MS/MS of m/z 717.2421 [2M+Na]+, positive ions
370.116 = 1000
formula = C15H17F4N3O2
rdbe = 7
instrument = Bruker timsTOF Pro 2
collision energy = 20/40/60 eV combined
ccs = 243.9
